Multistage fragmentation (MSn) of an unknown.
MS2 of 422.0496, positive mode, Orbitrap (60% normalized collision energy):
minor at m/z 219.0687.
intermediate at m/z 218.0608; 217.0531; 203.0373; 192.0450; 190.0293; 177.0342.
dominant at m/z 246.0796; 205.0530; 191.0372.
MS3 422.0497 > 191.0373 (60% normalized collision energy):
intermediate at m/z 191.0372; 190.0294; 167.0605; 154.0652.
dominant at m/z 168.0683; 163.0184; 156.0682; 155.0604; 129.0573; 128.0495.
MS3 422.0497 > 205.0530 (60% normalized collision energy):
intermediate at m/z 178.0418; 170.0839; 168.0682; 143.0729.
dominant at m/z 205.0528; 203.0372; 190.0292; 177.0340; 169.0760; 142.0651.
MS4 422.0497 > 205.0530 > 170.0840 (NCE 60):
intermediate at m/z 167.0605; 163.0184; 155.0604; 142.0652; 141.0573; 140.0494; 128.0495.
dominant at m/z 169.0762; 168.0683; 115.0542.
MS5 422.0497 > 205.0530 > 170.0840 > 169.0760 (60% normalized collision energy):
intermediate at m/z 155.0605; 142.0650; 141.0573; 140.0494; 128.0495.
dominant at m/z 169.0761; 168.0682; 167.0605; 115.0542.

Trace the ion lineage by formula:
C19H18Cl2N3O2S+ -(C9H10ClNO2S)-> C10H8ClN2+
C19H18Cl2N3O2S+ -(C8H8ClNO2S)-> C11H10ClN2+ -(Cl)-> C11H10N2+ -(H)-> C11H9N2+
1. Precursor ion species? [M+H]+
2. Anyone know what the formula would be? C19H17Cl2N3O2S
3. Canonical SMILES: O=S(=O)(c1ccc(Cl)cc1)N1CCN(c2ccnc3cc(Cl)ccc23)CC1
